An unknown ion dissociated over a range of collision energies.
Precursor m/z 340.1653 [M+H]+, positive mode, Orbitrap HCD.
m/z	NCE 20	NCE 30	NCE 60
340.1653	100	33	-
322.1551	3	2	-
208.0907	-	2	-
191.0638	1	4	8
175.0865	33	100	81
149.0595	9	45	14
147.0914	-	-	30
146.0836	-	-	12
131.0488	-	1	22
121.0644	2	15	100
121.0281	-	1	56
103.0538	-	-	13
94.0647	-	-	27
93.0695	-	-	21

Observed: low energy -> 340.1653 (C19H22N3O3+) base peak; high energy -> 121.0644 (C8H9O+) base peak.
fragments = 175.0865 C10H11N2O+, 149.0595 C9H9O2+, 147.0914 C9H11N2+, 146.0836 C9H10N2+, 131.0488 C9H7O+, 121.0644 C8H9O+, 121.0281 C7H5O2+, 103.0538 C8H7+
formula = C19H21N3O3
smiles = CCOc1ccccc1C(=O)NCCc1nc(-c2ccco2)cn1C
